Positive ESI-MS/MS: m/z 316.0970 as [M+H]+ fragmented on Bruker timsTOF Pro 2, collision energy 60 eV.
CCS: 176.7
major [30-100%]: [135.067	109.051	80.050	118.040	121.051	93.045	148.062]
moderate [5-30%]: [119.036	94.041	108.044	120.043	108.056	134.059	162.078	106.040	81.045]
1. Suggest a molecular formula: C15H14ClN5O
2. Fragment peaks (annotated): 162.078 C7H8N5+, 148.062 C6H6N5+, 121.051 C5H5N4+, 119.036 C5H3N4+
3. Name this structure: 2-(4-chlorophenyl)-4-{1H-pyrazolo[3,4-d]pyrimidin-4-yl}morpholine
4. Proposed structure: Clc1ccc(C2CN(c3ncnc4[nH]ncc34)CCO2)cc1
